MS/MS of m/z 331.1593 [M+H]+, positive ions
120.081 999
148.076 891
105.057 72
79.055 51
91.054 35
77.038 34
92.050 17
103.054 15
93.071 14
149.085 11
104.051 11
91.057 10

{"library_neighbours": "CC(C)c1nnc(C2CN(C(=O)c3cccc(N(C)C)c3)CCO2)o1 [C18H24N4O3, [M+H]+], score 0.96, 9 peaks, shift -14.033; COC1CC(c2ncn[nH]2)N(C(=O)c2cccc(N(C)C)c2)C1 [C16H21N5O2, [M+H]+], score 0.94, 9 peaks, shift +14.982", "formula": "C17H22N4OS", "smiles": "C1CNCCC1c1cnc(NC(=O)c2cccc(N(C)C)c2)s1", "instrument": "Bruker timsTOF Pro 2", "collision_energy": "40 eV", "ccs": "186.1"}
